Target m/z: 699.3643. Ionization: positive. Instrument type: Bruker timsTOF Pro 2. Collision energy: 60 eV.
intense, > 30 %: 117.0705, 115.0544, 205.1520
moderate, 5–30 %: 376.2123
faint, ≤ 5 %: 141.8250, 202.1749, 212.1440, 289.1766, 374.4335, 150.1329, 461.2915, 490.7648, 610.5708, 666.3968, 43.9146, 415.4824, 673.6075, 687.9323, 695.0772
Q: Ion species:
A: [2M+H]+
Q: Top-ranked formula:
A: C21H23N3O2
Q: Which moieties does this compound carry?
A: amide, benzene ring, pyridine, piperidine
Q: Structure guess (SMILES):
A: O=C(NC1CCN(C(=O)C2(c3ccccc3)CC2)CC1)c1cccnc1
